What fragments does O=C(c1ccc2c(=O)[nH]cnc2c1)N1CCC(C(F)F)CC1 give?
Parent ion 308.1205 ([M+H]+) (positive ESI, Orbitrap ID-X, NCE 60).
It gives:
- below 5%: 95.049 [C6H7O+]; 99.060 [C6H8F+]; 104.049; 120.044 [C7H6NO+]; 134.077 [C6H10F2N+]; 308.121 [C15H16F2N3O2+]
- 5-30%: 79.054 [C6H7+]; 100.055 [C5H7FN+]; 130.028 [C8H4NO+]; 145.039 [C8H5N2O+]; 146.047 [C8H6N2O+]; 147.055 [C8H7N2O+]; 175.050 [C9H7N2O2+]
- above 30% of base peak: 118.028; 163.050; 173.034 [C9H5N2O2+]
